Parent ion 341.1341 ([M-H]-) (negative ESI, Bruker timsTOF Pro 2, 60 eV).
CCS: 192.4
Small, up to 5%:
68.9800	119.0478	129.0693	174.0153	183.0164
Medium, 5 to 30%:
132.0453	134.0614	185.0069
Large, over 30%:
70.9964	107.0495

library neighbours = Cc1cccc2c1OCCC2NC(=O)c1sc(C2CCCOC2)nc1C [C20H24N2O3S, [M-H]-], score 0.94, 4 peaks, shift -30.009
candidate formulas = C19H22N2O2S (+3.4 ppm), C15H22N2O7 (-3.9 ppm), C10H19N10O2P (-4.8 ppm), C16H20F2N2O4 (+6.6 ppm); 63 CHNOPSFCl formulas within 10 ppm
formula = C19H22N2O2S
precursor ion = C19H21N2O2S-
groups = amide; benzene ring; thiazole
smiles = Cc1cccc2c1OCCC2NC(=O)c1sc(CC2CC2)nc1C
